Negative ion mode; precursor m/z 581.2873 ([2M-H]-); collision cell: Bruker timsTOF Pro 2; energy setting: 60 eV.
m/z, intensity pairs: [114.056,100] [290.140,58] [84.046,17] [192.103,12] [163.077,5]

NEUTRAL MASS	291.1471
FRAGMENTS	290.140 C16H20NO4-, 114.056 C5H8NO2-, 84.046 C4H6NO-
FORMULA	C16H21NO4
SMILES	c1(CC(CNC(=O)C2CCOC2)C(=O)O)cccc(C)c1
